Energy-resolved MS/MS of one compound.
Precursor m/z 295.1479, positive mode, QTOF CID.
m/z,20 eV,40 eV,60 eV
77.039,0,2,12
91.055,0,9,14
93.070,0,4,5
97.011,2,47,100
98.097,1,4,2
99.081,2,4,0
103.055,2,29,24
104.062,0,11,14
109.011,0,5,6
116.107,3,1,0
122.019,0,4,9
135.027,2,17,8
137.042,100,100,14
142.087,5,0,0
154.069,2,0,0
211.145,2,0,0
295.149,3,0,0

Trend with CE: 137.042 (C8H9S+) dominant early, 97.011 (C5H5S+) dominant late.
{"adduct": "[M+H]+", "fragments": "137.042 C8H9S+, 135.027 C8H7S+, 97.011 C5H5S+, 77.039 C6H5+", "formula": "C15H22N2O2S", "smiles": "CC1C(O)CCCN1C(=O)NC(c1cccs1)C1CC1", "name": "N-[cyclopropyl(thiophen-2-yl)methyl]-3-hydroxy-2-methylpiperidine-1-carboxamide"}
